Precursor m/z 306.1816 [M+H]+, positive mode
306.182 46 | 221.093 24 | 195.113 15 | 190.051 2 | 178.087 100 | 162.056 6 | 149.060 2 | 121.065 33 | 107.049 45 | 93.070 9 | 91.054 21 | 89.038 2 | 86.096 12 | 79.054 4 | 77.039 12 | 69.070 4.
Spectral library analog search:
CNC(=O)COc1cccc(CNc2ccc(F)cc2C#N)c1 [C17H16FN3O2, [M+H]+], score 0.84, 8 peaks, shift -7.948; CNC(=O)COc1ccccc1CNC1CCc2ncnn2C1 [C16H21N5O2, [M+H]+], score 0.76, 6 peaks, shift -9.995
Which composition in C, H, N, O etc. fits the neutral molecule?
C16H23N3O3
Precursor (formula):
C16H24N3O3+
Write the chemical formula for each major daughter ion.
178.087 C10H12NO2+, 121.065 C8H9O+, 107.049 C7H7O+
Class-specific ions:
91.054 = benzyl/tropylium; 77.039 = phenyl
Annotated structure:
CNC(=O)COc1cccc(CNC(=O)NCC2CC2C)c1
MS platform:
Bruker timsTOF Pro 2
CE:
20/40/60 eV combined
CCS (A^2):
169.3
